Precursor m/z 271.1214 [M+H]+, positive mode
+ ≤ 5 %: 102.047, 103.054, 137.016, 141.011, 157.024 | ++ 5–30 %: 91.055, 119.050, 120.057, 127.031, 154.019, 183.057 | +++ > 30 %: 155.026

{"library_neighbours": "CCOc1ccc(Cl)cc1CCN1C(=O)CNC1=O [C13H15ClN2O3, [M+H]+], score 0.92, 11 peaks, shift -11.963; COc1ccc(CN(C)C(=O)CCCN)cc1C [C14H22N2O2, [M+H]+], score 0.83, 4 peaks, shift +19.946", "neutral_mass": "270.1135", "candidate_formulas": "C13H19ClN2O2 (+2.3 ppm), C11H18N4O2S (-3.4 ppm), C19H14N2 (-5.8 ppm); 23 CHNOPSFCl formulas within 10 ppm", "formula": "C13H19ClN2O2", "fragments": "183.057 C10H12ClO+; 155.026 C8H8ClO+; 154.019 C8H7ClO+; 141.011 C7H6ClO+; 127.031 C7H8Cl+; 119.050 C8H7O+; 91.055 C7H7+", "groups": "amide, secondary amine, benzene ring, aryl chloride", "smiles": "CCOc1ccc(Cl)cc1CCNC(=O)CNC", "instrument": "Bruker timsTOF Pro 2", "collision_energy": "40 eV", "ccs": "160.8"}
